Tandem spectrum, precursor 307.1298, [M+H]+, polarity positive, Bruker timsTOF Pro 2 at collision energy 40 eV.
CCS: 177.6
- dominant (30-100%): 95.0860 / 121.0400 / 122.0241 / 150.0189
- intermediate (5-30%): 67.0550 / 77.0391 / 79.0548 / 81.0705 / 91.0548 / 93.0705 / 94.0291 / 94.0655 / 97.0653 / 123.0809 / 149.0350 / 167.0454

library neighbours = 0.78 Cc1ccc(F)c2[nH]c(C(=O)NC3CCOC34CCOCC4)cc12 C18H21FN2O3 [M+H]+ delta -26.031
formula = C15H18N2O5
fragments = 150.0189 C7H4NO3+, 149.0350 C7H5N2O2+, 122.0241 C6H4NO2+, 121.0400 C6H5N2O+, 95.0860 C7H11+, 94.0655 C6H8N+, 94.0291 C5H4NO+, 93.0705 C7H9+
smiles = C(=O)(O)c1cccc(C(=O)NC2CCOC3(CCOC3)C2)n1
